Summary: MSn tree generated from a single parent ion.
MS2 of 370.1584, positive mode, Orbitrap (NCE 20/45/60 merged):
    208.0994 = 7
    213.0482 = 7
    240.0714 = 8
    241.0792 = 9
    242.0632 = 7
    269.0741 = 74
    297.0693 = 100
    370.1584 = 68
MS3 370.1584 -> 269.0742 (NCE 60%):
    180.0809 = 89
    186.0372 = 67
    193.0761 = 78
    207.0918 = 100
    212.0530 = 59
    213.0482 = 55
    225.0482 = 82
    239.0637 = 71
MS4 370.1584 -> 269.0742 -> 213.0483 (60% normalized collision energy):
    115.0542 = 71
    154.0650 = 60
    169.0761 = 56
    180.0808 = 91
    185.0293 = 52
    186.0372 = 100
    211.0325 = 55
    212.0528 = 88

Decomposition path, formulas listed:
C20H24N3O2S+ -(C5H11NO)-> C15H13N2OS+ -(C3H4O)-> C12H9N2S+
Adduct: [M+H]+
Formula: C20H23N3O2S
Smiles: CCN(CC)C(=O)c1sc2nc(-c3ccco3)c3c(c2c1N)CCCC3
Name: 1-amino-N,N-diethyl-5-(furan-2-yl)-6,7,8,9-tetrahydrothieno[2,3-c]isoquinoline-2-carboxamide
